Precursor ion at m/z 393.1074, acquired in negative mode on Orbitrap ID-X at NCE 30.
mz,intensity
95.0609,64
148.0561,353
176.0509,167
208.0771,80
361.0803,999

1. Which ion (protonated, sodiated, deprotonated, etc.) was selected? [M-H]-
2. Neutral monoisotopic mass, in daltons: 394.1140
3. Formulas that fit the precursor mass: C19H17F3N2O4 (+1.6 ppm), C16H30Cl2F2S2 (+3.2 ppm), C22H16F2N2O3 (+4.5 ppm); 91 CHNOPSFCl formulas within 5 ppm
4. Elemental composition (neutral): C19H17F3N2O4
5. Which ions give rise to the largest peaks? 361.0803 C18H12F3N2O3-; 208.0771 C14H10NO-; 148.0561 C9H7FN-
6. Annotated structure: COC(=O)N1CCc2ccc(F)cc2C1C(=O)Nc1cccc(OC(F)F)c1
